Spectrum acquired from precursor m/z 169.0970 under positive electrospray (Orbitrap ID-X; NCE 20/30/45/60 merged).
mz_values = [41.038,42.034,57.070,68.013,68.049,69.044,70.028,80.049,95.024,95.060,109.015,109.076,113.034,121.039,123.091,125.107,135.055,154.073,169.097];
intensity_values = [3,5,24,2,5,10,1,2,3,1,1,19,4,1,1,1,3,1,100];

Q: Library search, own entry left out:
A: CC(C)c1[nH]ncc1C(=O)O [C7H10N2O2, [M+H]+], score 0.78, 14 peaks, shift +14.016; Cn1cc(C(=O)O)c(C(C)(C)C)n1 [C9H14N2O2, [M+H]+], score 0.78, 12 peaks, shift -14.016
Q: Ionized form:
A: [M+H]+
Q: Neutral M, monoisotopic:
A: 168.0899
Q: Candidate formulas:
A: C8H12N2O2 (-0.9 ppm)
Q: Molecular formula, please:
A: C8H12N2O2
Q: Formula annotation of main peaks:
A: 109.076 C6H9N2+, 69.044 C3H5N2+, 57.070 C4H9+
Q: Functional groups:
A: carboxylic acid, pyrazole
Q: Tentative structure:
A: C(C)(C)(C)c1[nH]ncc1C(=O)O
